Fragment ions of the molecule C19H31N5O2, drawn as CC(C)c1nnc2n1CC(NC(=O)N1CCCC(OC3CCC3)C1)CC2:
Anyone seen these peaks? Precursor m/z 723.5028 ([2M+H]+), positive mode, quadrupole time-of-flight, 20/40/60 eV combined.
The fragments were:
207.1246 14
362.2561 100
